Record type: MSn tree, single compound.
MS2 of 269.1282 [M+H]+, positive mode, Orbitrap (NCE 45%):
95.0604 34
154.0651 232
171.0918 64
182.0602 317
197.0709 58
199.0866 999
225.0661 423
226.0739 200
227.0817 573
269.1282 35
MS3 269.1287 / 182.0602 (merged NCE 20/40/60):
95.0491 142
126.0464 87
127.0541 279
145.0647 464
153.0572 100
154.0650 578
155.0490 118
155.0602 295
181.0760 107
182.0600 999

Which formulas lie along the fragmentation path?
C16H17N2O2+, minus C4H9NO gives C12H8NO+
FORMULA	C16H16N2O2
SMILES	c1cccc(-c2cnc3c(c2)CC(=O)N3)c1OC(C)C
